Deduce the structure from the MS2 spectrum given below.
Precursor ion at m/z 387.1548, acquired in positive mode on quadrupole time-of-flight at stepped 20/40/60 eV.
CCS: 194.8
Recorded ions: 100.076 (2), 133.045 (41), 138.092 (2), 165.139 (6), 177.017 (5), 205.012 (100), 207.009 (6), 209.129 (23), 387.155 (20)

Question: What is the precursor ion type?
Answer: [M+H]+
Question: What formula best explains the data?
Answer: C21H23FN2O2S
Question: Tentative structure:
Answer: O=C(c1ccc(-c2ccc(F)cc2)s1)N1CCC(N2CCCCC2=O)CC1
